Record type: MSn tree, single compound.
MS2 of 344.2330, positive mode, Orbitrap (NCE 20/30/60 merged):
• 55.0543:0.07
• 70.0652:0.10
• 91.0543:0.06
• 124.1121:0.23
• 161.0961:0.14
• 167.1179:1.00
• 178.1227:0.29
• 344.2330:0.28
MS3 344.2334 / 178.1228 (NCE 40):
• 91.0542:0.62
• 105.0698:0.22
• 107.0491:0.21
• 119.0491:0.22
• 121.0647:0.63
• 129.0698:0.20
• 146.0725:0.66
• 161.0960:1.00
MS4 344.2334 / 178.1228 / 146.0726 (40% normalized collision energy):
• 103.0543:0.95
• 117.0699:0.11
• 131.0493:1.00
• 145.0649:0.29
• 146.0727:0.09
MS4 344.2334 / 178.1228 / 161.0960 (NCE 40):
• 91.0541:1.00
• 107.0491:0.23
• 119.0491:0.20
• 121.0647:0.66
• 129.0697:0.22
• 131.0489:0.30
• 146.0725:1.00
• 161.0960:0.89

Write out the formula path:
C20H30N3O2+, minus C9H14N2O gives C11H16NO+, minus CH6N gives C10H10O+
C20H30N3O2+, minus C9H14N2O gives C11H16NO+, minus H3N gives C11H13O+
Ion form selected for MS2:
[M+H]+
Provide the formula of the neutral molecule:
C20H29N3O2
Deduced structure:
COc1ccc(C2CCN(C(=O)NC3CCN(C4CC4)CC3)C2)cc1
Name:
N-(1-cyclopropylpiperidin-4-yl)-3-(4-methoxyphenyl)pyrrolidine-1-carboxamide
